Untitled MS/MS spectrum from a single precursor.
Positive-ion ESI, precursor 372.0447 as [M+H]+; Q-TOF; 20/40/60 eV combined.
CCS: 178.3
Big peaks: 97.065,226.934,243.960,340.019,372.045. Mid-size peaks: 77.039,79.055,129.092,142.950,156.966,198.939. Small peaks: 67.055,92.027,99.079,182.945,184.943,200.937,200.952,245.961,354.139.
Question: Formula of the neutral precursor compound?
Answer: C15H18BrNO5
Question: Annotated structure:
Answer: COCC1(NC(=O)c2cc(Br)cc(C(=O)O)c2)CCOCC1
